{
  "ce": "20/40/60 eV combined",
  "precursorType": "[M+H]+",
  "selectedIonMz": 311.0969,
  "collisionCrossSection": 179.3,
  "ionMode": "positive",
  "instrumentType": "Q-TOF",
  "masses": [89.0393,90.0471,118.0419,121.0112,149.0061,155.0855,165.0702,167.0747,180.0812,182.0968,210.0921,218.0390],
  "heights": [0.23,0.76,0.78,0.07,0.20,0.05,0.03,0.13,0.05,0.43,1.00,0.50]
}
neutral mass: 310.0888
fragments: 218.0390 C10H8N3OS+, 210.0921 C14H12NO+, 90.0471 C7H6+
formula: C16H14N4OS
smiles: O=C(Nc1ccccc1)c1ccc(CSc2nnc[nH]2)cc1
